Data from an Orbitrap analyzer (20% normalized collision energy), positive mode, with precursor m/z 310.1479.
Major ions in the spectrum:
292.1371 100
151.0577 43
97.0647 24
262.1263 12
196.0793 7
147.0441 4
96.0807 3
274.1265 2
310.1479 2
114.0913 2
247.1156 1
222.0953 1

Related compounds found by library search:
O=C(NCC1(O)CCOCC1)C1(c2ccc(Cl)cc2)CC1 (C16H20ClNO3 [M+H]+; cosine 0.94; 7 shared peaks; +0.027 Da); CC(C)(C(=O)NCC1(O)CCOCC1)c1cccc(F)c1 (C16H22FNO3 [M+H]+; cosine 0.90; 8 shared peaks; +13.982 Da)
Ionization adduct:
[M+H]+
What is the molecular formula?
C16H23NO3S
For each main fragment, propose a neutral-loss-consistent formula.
292.1371 C16H22NO2S+; 151.0577 C9H11S+; 97.0647 C6H9O+
Functional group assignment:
amide; alcohol; thiophene
Candidate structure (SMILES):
c1ccsc1C1(C(=O)NCC2(O)CCOCC2)CCCC1
